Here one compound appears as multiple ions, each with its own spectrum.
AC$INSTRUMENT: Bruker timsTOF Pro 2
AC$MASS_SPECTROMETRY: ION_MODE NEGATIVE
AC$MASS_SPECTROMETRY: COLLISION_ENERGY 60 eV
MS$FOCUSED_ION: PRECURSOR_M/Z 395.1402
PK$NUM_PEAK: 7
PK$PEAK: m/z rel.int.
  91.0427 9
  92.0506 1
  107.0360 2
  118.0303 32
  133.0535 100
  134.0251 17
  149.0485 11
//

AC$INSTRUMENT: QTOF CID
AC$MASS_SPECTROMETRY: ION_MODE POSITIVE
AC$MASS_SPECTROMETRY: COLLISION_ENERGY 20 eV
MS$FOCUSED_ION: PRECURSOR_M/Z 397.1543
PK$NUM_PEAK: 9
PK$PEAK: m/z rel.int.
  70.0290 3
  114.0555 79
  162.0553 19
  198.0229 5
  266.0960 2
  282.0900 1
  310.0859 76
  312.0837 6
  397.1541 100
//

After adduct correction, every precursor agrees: 396.1475 from 395.1402 as [M-H]-; 396.1470 from 397.1543 as [M+H]+.
FORMULA: C17H24N4O5S
FRAGMENTS: from the [M-H]- precursor, 118.0303 C7H4NO-, 91.0427 C6H5N-
NAME: N-(4-{[4-(morpholine-4-carbonyl)piperazin-1-yl]sulfonyl}phenyl)acetamide
SMILES: CC(=O)Nc1ccc(S(=O)(=O)N2CCN(C(=O)N3CCOCC3)CC2)cc1
